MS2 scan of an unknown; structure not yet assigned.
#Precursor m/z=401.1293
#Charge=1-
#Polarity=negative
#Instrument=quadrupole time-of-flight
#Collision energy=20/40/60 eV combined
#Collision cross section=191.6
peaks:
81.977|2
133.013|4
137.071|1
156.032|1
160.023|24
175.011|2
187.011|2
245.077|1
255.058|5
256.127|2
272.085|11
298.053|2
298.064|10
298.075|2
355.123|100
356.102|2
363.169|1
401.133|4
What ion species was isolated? [M+HCOO]-. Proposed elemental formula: C18H20N4O2S. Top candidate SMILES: O=C(NC1CC1)NC1CCN(C(=O)c2ncsc2-c2ccccc2)C1.
